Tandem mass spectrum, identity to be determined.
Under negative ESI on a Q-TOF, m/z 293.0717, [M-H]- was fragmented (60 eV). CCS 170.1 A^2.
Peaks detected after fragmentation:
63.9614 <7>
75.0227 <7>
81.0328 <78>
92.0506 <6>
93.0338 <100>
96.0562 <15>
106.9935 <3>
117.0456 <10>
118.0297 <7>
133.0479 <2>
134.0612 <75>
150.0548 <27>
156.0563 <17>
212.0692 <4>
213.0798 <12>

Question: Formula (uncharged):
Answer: C12H14N4O3S
Question: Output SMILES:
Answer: CNC(=O)c1ccc(S(=O)(=O)Nc2ccn(C)n2)cc1
Question: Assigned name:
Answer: N-methyl-4-[(1-methyl-1H-pyrazol-3-yl)sulfamoyl]benzamide
